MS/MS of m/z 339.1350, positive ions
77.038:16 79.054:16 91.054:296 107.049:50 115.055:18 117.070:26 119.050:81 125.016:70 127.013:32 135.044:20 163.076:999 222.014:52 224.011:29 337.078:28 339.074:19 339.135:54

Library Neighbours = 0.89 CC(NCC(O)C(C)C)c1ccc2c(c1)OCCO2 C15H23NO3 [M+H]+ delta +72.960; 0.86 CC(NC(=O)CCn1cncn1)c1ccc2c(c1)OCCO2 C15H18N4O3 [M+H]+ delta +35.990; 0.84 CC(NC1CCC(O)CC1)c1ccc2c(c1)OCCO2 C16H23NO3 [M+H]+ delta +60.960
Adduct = [M+H]+
Formula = C19H18N2O4
Diagnostic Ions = 107.049 = hydroxybenzyl; 91.054 = benzyl/tropylium
Groups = amide, nitrile, benzene ring
Smiles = c12cc(CCNC(=O)COc3ccccc3C#N)ccc1OCCO2
Instrument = Bruker timsTOF Pro 2
Collision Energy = stepped 20/40/60 eV
Ccs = 177.4
